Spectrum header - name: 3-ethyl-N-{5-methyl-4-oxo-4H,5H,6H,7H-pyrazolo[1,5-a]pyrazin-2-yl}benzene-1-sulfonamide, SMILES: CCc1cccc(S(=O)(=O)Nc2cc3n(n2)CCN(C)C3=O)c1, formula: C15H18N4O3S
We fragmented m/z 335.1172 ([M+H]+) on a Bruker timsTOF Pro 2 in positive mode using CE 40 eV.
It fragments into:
<peaks>
82.0657	3
95.0486	20
109.0634	3
123.0438	15
137.0599	3
165.0785	100
166.0856	63
171.0937	3
197.0949	3
198.1055	3
212.1184	6
240.1029	3
241.1435	4
253.1098	8
269.1388	7
270.1430	4
</peaks>
CCS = 182.5
